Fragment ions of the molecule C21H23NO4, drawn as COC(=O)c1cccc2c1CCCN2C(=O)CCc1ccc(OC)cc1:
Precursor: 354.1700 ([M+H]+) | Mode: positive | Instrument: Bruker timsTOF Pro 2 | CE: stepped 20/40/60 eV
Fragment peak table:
121.0656	100	C8H9O+
354.1708	60	C21H24NO4+
192.1029	30	C11H14NO2+
160.0763	9	C10H10NO+
322.1451	8	C20H20NO3+
164.0715	7	C9H10NO2+
132.0814	6	C9H10N+
91.0548	5	C7H7+
77.0392	5	C6H5+
133.0890	3	C9H11N+
78.0466	3	C6H6+
120.0815	3	C8H10N+
Ion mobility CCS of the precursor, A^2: 187.1
